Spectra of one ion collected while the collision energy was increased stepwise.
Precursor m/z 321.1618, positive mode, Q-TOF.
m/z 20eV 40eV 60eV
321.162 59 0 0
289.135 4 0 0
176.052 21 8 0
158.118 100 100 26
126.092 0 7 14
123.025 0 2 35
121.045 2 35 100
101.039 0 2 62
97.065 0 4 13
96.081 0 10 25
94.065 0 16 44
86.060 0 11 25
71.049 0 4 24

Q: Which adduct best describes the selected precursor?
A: [M+H]+
Q: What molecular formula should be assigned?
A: C17H21FN2O3
Q: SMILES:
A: O(C)C1CC(COC)N(Cc2ncc(-c3ccccc3F)o2)C1
